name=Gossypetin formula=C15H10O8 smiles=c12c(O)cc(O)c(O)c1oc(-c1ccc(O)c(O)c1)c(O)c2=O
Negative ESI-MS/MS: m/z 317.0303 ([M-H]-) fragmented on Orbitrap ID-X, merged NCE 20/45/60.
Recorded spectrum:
(95.013 | 5)
(109.029 | 4)
(110.000 | 5)
(111.008 | 19)
(121.029 | 6)
(123.008 | 4)
(136.987 | 5)
(139.003 | 30)
(139.039 | 5)
(149.024 | 6)
(165.990 | 6)
(166.998 | 22)
(194.992 | 6)
(199.039 | 6)
(299.019 | 7)
(317.029 | 100)
